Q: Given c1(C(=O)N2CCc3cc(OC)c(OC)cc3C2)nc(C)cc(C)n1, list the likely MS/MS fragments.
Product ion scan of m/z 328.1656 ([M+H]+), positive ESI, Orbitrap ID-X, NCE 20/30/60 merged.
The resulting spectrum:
117.070|8 <C9H9+>, 121.065|11 <C8H9O+>, 125.071|22, 146.072|46 <C10H10O+>, 165.091|20 <C10H13O2+>, 177.091|88 <C11H13O2+>, 192.102|13 <C11H14NO2+>, 328.165|100 <C18H22N3O3+>
